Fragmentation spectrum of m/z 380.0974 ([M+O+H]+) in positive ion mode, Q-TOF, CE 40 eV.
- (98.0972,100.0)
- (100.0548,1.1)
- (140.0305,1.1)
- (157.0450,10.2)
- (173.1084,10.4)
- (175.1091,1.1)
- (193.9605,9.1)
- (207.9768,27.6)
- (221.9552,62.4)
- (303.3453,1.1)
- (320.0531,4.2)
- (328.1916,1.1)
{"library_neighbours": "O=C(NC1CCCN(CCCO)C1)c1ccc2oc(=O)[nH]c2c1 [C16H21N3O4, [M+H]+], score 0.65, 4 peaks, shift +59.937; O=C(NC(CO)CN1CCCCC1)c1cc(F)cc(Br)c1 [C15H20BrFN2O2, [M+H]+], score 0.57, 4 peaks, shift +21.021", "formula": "C17H22BrN3O", "fragments": "221.9552 C9H5BrNO+; 173.1084 C11H13N2+; 98.0972 C6H12N+", "smiles": "CN(C)C1CCCN(C(=O)c2cc3c(Br)cccc3[nH]2)CC1"}
